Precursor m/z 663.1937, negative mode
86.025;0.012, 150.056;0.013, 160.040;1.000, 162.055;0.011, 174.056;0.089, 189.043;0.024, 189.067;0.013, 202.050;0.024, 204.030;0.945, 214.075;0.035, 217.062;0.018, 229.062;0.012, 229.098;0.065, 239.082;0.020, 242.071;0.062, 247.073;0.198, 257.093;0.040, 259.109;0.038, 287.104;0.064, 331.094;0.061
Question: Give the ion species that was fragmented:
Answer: [2M-H]-
Question: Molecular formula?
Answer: C16H16N2O6
Question: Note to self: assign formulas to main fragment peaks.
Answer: 247.073 C12H11N2O4-, 174.056 C10H8NO2-, 160.040 C9H6NO2-
Question: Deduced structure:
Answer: CN1C(=O)c2ccc(C(=O)N3CCOC(CC(=O)O)C3)cc2C1=O
Question: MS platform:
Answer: Bruker timsTOF Pro 2
Question: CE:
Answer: 60 eV
Question: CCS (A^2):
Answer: 233.5
